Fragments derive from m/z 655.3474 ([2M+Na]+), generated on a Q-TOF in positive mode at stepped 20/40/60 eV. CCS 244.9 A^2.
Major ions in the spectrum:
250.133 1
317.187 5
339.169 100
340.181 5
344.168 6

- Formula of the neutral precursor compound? C18H24N2O3
- Which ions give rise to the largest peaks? 339.169 C18H24N2NaO3+
